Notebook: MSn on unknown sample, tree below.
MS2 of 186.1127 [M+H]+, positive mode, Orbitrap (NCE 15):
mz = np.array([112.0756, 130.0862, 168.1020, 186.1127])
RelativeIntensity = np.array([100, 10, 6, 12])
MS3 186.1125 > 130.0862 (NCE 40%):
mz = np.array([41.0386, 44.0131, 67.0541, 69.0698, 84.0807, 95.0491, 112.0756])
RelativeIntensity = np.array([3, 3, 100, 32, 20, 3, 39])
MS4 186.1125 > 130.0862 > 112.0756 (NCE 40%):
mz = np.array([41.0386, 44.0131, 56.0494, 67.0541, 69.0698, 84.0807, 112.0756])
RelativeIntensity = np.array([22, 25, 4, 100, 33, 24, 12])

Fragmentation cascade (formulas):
C9H16NO3+ -(C3H4O)-> C6H12NO2+ -(H2O)-> C6H10NO+
What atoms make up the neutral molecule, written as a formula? C9H15NO3. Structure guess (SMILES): C(=O)(O)C1CCC(NC(=O)CC)C1.
